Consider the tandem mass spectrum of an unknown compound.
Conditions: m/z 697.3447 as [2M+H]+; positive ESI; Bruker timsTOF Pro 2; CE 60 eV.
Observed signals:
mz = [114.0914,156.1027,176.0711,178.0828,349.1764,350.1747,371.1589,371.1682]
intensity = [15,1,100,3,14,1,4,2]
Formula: C18H24N2O5
Smiles: CC(=O)NCc1ccc(C(=O)N(CCC(=O)O)CC2CCCO2)cc1
